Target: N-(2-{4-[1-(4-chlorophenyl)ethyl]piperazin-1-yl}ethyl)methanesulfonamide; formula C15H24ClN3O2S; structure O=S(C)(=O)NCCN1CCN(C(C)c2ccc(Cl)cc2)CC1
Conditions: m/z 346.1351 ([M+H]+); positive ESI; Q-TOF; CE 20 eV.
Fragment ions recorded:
346.1350/0.613 C15H25ClN3O2S+
208.1120/1.000
206.0964/0.067
139.0314/0.519 C8H8Cl+
Ion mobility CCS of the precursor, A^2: 174.8
